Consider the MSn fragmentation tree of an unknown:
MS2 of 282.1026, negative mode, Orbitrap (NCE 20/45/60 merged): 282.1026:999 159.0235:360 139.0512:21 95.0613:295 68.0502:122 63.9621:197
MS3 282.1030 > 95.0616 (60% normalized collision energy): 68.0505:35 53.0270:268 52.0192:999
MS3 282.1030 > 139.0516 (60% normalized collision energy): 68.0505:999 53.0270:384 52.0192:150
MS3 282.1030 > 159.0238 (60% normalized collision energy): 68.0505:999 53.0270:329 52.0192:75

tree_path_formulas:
C11H16N5O2S- -(C6H9N3O2S)-> C5H7N2-
C11H16N5O2S- -(C6H9N3)-> C5H7N2O2S-
- Which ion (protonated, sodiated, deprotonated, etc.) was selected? [M-H]-
- Give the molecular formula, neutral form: C11H17N5O2S
- What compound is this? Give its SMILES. CCc1nn(C)cc1NS(=O)(=O)c1c(C)cnn1C
